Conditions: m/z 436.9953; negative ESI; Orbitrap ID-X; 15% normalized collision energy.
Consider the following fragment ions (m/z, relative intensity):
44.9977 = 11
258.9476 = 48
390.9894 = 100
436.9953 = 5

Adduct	[M+HCOO]-
Formula	C11H13IN4O4
Precursor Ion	C12H14IN4O6-
Neutral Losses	CH2O2 (formic acid from the adduct) to 390.9894
Name	5-Iodotubercidin
Smiles	Nc1ncnc2c1c(I)cn2C1OC(CO)C(O)C1O
